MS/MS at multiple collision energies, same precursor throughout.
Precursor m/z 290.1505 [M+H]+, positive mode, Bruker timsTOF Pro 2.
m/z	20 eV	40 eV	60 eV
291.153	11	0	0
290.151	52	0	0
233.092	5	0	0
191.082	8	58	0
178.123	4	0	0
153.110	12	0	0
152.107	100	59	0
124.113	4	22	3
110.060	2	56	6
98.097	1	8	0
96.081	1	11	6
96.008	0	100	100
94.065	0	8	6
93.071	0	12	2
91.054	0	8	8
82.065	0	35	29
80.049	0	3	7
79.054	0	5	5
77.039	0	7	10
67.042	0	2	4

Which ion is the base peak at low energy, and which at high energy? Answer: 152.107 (C9H14NO+) and 96.008 (C4H2NO2+), respectively.
formula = C15H19N3O3
smiles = O=C(c1ccon1)N1CCC2C(CCC(=O)N2C2CC2)C1
